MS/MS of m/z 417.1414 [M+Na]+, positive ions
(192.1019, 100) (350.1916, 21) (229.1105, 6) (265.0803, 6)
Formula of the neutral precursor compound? C22H22N2O5. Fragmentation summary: 192.1019 C11H14NO2+. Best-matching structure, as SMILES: COc1cc2c(cc1OC)C(CC(=O)O)N(C(=O)c1cc3ccccc3[nH]1)CC2. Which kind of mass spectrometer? Bruker timsTOF Pro 2. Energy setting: 40 eV. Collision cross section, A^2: 212.4.
